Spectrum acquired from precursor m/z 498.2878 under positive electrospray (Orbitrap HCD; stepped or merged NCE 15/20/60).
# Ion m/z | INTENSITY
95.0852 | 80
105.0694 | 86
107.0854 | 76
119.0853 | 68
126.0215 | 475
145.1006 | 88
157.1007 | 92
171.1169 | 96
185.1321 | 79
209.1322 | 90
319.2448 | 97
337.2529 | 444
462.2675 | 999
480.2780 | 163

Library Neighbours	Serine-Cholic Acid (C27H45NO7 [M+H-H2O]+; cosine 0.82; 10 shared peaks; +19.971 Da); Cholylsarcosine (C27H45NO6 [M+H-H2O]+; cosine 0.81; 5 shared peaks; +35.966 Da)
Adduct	[M+H-H2O]+
Formula	C26H45NO7S
Fragments	462.2675 C26H40NO4S+, 337.2529 C24H33O+, 126.0215 C2H8NO3S+
Np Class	Terpenoids / Steroids
Groups	amide; alcohol; sulfonic acid; steroid-type tetracycle
Smiles	CC(CCC(=O)NCCS(=O)(=O)O)C1CCC2C3C(O)CC4CC(O)CCC4(C)C3CC(O)C12C
Name	Taurocholic acid
Reported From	Homo sapiens
